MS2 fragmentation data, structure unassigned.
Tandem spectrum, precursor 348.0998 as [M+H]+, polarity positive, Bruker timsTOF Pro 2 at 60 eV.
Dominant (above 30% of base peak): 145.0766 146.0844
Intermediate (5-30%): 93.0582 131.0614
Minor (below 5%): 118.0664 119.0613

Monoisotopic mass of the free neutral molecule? 347.0915. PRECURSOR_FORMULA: C14H17F3N3O2S+. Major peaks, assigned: 146.0844 C9H10N2+; 145.0766 C9H9N2+; 118.0664 C5H9FNO+. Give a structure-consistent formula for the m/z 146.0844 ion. C9H10N2+. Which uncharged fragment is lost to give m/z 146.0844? C5H7F3NO2S. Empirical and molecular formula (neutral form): C14H16F3N3O2S. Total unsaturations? 7. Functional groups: amide; pyridine; imidazole; trifluoromethyl. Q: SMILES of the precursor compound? Cc1cccc2nc(CS(=O)C(C)C(=O)NCC(F)(F)F)cn12. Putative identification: 2-({5-methylimidazo[1,2-a]pyridin-2-yl}methanesulfinyl)-N-(2,2,2-trifluoroethyl)propanamide.
